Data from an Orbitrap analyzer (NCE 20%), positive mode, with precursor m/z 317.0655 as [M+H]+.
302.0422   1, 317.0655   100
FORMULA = C16H12O7
PRECURSOR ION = C16H13O7+
CLASS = Phenylpropanoids and polyketides / Flavonoids
SMILES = COc1cc(O)cc2oc(-c3ccc(O)c(O)c3)c(O)c(=O)c12
NAME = Azaleatin
REPORTED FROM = Rhododendron luteum, Rhododendron dauricum, Carya illinoinensis, Rhododendron zoelleri and others
